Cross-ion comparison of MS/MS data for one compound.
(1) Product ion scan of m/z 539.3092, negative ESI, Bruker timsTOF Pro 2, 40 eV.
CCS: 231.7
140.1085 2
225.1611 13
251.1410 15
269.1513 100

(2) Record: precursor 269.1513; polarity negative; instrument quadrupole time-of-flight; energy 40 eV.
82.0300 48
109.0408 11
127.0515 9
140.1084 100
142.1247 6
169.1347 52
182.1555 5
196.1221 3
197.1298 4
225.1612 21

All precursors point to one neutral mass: 270.1582 from 539.3092 as [2M-H]-, 270.1586 from 269.1513 as [M-H]-.
{"formula": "C13H22N2O4", "fragments": "from the [M-H]- precursor, 225.1612 C12H21N2O2-, 169.1347 C9H17N2O-, 140.1084 C8H14NO-, 109.0408 C5H5N2O-, 82.0300 C4H4NO-", "smiles": "CC(C)CC(CNC(=O)C1CCC(=O)N1)CC(=O)O"}
